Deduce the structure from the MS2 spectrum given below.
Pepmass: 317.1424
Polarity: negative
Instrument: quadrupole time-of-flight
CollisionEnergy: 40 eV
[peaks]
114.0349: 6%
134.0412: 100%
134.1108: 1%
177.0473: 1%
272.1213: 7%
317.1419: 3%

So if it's [M-H]-, the molecule itself is 317.1424 + 1.0073 = 318.1497 Da.
Elemental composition C16H19FN4O2 (+1.5 ppm, RDBE 9), picked from 39 formulas within 10 ppm.
Subformula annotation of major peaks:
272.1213 C15H15FN3O-, loss of formamide (or NH3 + CO) (CH3NO)
134.0412 C8H5FN-, loss of C8H13N3O2
114.0349 C8H4N-, loss of C8H14FN3O2
Putative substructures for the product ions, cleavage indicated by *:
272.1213 *CN1CCC(NC(=O)c2cc3c(F)cccc3[nH]2)CC1
134.0412 *c1cc2c(F)cccc2[nH]1
114.0349 *c1cc2c(*)cccc2[nH]1
Assigned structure NC(=O)CN1CCC(NC(=O)c2cc3c(F)cccc3[nH]2)CC1; molecular formula C16H19FN4O2.
